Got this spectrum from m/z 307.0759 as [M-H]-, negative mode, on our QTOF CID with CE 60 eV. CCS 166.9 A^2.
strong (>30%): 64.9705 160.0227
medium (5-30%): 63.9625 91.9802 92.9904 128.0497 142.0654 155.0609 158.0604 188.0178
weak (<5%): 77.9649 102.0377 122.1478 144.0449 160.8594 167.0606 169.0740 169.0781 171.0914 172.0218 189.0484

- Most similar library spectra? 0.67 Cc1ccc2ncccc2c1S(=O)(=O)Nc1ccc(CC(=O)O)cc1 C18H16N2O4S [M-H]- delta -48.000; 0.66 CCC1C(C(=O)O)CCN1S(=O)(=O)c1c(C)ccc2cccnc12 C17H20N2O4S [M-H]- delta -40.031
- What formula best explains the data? C14H16N2O4S
- Give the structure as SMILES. Cc1ccc2cccnc2c1S(=O)(=O)N(C)CCC(=O)O
